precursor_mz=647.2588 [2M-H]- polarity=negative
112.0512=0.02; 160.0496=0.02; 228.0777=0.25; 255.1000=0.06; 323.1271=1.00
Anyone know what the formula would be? C16H16N6O2. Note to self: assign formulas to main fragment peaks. 323.1271 C16H15N6O2-; 255.1000 C12H11N6O-; 228.0777 C12H10N3O2-. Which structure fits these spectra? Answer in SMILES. Cc1nc(CNC(=O)c2cccc(-c3noc(C4CC4)n3)c2)n[nH]1. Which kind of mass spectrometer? Bruker timsTOF Pro 2. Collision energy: 40 eV. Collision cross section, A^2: 239.8.
